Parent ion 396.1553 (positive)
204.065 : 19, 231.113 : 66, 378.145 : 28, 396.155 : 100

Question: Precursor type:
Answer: [M+H]+
Question: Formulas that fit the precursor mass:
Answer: C21H21N3O5 (-0.2 ppm), C12H23F2N9S2 (-1.4 ppm), C15H30N3O3PS2 (+3.6 ppm), C20H26ClNO5 (-4.9 ppm); 61 CHNOPSFCl formulas within 5 ppm
Question: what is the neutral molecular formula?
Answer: C21H21N3O5
Question: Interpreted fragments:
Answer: 378.145 C21H20N3O4+, 231.113 C13H15N2O2+, 204.065 C11H10NO3+
Question: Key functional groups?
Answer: lactam, imide, alcohol, aniline nitrogen, benzene ring, morpholine
Question: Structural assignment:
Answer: O=C1c2ccccc2C(=O)N1CC(O)CNc1ccc(N2CCOCC2=O)cc1
Question: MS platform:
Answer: Orbitrap ID-X
Question: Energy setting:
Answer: 20% (normalized)
